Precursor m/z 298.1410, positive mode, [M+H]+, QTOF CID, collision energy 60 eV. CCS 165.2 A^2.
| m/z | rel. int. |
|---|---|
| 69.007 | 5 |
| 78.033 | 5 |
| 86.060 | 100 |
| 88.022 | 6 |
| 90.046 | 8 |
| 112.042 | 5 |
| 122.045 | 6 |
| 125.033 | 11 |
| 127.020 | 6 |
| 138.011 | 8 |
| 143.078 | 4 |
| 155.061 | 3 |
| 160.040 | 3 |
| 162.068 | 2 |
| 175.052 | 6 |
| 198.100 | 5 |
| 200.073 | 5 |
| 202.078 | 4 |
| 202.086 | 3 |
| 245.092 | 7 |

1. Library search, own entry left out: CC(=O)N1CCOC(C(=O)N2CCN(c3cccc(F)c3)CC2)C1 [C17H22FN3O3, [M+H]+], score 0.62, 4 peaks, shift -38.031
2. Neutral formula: C13H19N3O5
3. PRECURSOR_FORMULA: C13H20N3O5+
4. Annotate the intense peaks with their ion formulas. 175.052 C9H7N2O2+; 112.042 C5H6NO2+; 86.060 C4H8NO+; 78.033 C5H4N+; 69.007 C2HN2O+
5. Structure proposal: CC(C)c1noc(CCC(=O)N2CCOCC2C(=O)O)n1
6. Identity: 4-{3-[3-(propan-2-yl)-1,2,4-oxadiazol-5-yl]propanoyl}morpholine-3-carboxylic acid
